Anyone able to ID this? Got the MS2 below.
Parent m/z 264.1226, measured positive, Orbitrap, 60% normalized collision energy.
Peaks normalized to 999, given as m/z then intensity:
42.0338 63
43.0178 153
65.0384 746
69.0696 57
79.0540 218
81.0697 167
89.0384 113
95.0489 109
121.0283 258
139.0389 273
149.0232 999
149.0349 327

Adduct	[M+H]+
Precursor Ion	C14H18NO4+
Formula	C14H17NO4
Rdbe	7
Smiles	CC1(C)OCCC1NC(=O)c1ccc(C(=O)O)cc1
Name	4-[(2,2-dimethyloxolan-3-yl)carbamoyl]benzoic acid
